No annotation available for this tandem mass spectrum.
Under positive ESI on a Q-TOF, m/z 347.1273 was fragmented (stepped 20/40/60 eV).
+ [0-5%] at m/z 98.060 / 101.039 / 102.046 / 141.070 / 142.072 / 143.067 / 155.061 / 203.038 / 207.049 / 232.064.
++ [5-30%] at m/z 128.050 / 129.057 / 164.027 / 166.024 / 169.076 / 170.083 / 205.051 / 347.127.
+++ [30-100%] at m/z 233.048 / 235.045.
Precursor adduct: [M+H]+. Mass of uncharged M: 346.1197. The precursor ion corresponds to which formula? C17H20ClN4O2+. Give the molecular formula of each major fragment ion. 233.048 C12H10ClN2O+, 170.083 C11H10N2+, 169.076 C11H9N2+. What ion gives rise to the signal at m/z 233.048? C12H10ClN2O+. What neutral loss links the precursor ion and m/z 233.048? C5H10N2O. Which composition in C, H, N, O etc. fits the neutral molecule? C17H19ClN4O2. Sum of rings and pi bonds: 10. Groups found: amide, lactam, benzene ring, pyrazole, aryl chloride. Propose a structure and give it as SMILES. Cc1nn(-c2ccc(C(=O)NC3(C)CCNC3=O)cc2)c(C)c1Cl. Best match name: 4-(4-chloro-3,5-dimethyl-1H-pyrazol-1-yl)-N-(3-methyl-2-oxopyrrolidin-3-yl)benzamide.
